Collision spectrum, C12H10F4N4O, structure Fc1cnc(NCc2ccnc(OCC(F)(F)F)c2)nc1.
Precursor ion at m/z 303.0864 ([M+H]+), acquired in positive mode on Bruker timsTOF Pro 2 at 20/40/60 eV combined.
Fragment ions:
mz,intensity,formula
126.0466,8,C5H5FN3+
176.0623,8,
178.0480,8,C7H7F3NO+
190.0481,9,C8H7F3NO+
191.0588,11,
203.0736,10,
220.0761,5,
303.0874,100,C12H11F4N4O+
